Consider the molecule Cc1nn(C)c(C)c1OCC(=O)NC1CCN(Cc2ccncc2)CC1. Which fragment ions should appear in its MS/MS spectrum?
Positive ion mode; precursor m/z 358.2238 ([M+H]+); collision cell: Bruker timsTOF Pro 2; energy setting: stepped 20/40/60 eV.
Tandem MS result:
strong (>30%): 82.065 93.058 358.224
medium (5-30%): 80.050 92.050 96.081 98.061 106.066 107.061 121.077 173.108 174.115 175.124 218.129 233.153
weak (<5%): 125.072
Ion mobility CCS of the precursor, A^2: 194.8
